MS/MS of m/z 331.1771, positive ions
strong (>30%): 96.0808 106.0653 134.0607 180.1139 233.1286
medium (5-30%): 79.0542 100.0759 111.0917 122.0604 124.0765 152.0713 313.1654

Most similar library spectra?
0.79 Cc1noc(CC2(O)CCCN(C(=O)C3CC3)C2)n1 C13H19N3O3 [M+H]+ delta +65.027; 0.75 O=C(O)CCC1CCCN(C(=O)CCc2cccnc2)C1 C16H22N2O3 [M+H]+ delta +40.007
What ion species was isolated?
[M+H]+
Neutral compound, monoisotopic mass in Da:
330.1692
Which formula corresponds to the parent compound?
C17H22N4O3
Structure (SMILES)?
Cc1ccc(CC(=O)N2CCCC(O)(Cc3nc(C)no3)C2)cn1
Which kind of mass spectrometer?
Bruker timsTOF Pro 2
Collision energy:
40 eV
Collision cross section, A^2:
174.9
